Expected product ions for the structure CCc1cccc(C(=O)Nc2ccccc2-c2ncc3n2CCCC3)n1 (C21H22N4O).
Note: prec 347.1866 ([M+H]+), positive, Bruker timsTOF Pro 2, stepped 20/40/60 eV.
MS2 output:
Product m/z, RA
77.0391, 23
79.0546, 50
93.0576, 22
106.0655, 79
108.0814, 55
198.0670, 154
240.1140, 569
287.1299, 31
329.1769, 153
347.1884, 999
CCS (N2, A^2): 184.0
